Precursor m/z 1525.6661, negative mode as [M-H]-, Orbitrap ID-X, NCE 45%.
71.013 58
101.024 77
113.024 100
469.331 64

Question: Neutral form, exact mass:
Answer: 1526.6777
Question: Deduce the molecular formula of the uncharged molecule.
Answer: C70H110O36
Question: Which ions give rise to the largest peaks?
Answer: 113.024 C5H5O3-, 101.024 C4H5O3-, 71.013 C3H3O2-
Question: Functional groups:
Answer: carboxylic acid, ester, aldehyde, alcohol, glycoside
Question: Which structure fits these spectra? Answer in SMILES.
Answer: CC1OC(OC2C(O)C(OC(=O)C34CCC(C)(C)CC3C3=CCC5C6(C)CCC(OC7OC(C(=O)O)C(O)C(OC8OCC(O)C(O)C8O)C7OC7OC(CO)C(O)C(O)C7O)C(C)(C=O)C6CCC5(C)C3(C)CC4O)OC(C)C2OC2OC(C)C(OC3OCC(O)C(O)C3O)C(O)C2O)C(O)C(O)C1O
